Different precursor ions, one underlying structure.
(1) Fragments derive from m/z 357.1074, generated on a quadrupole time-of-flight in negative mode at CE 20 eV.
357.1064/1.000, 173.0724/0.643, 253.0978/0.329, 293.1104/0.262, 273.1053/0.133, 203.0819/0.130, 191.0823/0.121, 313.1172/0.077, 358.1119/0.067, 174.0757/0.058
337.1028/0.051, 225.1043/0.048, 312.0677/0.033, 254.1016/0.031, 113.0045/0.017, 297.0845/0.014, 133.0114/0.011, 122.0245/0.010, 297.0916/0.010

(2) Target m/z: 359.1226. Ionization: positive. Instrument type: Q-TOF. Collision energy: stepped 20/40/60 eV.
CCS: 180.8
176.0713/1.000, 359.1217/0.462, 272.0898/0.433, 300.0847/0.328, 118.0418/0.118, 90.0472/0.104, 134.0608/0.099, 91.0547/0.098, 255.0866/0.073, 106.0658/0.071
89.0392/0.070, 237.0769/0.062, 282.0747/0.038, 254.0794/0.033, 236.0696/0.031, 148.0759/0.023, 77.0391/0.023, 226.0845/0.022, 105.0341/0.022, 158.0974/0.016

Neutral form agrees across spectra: 358.1147 from 357.1074 as [M-H]-; 358.1153 from 359.1226 as [M+H]+.
FORMULA	C16H17F3N2O4
FRAGMENTS	from the [M+H]+ precursor, 300.0847 C14H13F3NO3+; 282.0747 C14H11F3NO2+; 272.0898 C13H13F3NO2+; 118.0418 C8H6O+; 91.0547 C7H7+
SMILES	CC(=O)NCc1ccc(C(=O)N2CC(C(=O)O)C(C(F)(F)F)C2)cc1
NAME	(3S,4S)-1-[4-(acetamidomethyl)benzoyl]-4-(trifluoromethyl)pyrrolidine-3-carboxylic acid
